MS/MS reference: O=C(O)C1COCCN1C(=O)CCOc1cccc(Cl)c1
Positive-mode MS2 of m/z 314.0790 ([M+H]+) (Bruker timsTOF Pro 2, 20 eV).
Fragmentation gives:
strong (>30%): 132.066 [C5H10NO3+]
medium (5-30%): 86.060 [C4H8NO+] 141.011 [C7H6ClO+] 183.022 [C9H8ClO2+] 186.077 [C8H12NO4+] 268.073 [C13H15ClNO3+] 314.079 [C14H17ClNO5+]
CCS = 172.9
